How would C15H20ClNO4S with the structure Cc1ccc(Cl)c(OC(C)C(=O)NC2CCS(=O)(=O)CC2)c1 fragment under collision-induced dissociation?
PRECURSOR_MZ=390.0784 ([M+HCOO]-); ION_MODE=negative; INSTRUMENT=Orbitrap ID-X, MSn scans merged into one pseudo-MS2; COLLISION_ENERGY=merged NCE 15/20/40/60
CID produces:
44.9977: 13, 63.9622: 7, 141.0109: 82, 202.0542: 10, 272.0516: 8, 344.0727: 100
